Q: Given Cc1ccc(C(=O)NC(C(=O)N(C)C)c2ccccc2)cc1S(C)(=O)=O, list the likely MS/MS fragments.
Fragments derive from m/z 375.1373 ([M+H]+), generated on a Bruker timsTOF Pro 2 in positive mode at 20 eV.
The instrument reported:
strong, above 30% of base peak: 197.0292	302.0854
medium, 5-30%: 162.0971	198.0268	303.1005
weak, below 5%: 134.0951	145.1209	303.0825	304.0824	304.0910	330.0761
Ion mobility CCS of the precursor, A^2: 191.3
